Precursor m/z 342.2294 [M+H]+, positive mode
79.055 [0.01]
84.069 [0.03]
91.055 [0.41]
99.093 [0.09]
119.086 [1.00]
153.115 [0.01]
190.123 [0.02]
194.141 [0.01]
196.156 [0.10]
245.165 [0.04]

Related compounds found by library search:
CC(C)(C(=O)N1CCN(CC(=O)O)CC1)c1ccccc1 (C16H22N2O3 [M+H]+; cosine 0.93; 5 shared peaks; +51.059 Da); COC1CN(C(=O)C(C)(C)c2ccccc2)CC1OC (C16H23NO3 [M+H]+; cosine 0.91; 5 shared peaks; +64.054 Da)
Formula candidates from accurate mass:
C19H27N5O (+1.7 ppm), C19H35NS2 (+3.0 ppm), C18H32ClN3O (-3.7 ppm); 18 CHNOPSFCl formulas within 10 ppm
Candidate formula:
C19H27N5O
SMILES:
CCc1nc(CN2CCN(C(=O)C(C)(C)c3ccccc3)CC2)n[nH]1
Which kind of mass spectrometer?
Bruker timsTOF Pro 2
Energy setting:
40 eV
CCS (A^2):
188.1
